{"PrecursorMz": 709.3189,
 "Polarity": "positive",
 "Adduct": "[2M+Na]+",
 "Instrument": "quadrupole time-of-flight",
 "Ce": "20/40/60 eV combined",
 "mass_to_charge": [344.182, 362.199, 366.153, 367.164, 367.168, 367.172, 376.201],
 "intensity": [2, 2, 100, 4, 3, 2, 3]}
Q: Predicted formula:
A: C17H21N5O3
